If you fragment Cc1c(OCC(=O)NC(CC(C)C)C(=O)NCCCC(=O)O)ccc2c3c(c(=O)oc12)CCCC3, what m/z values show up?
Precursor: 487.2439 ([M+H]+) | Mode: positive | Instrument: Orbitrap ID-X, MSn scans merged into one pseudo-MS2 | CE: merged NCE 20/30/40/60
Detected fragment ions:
41.0386 6 C3H5+
42.0338 7 C2H4N+
43.0179 11 C2H3O+
45.0335 23 C2H5O+
69.0334 14 C4H5O+
86.0599 15 C4H8NO+
86.0963 9 C5H12N+
87.0439 52 C4H7O2+
98.0964 8 C6H12N+
104.0704 100 C4H10NO2+
149.0596 8
215.1065 19 C14H15O2+
231.1015 11 C14H15O3+
243.1014 22 C15H15O3+
356.1856 35 C21H26NO4+
384.1808 9 C22H26NO5+
